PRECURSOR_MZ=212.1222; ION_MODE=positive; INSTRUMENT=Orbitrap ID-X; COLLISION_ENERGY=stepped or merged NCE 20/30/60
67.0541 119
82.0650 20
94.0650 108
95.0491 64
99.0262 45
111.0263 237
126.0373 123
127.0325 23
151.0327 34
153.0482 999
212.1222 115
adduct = [M+H]+
neutral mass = 211.1143
formula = C10H17N3S
fragments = 153.0482 C7H9N2S+, 151.0327 C7H7N2S+, 126.0373 C6H8NS+, 67.0541 C5H7+
class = Organonitrogen compounds / Amines
smiles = C(CC)NC1CCc2nc(N)sc2C1
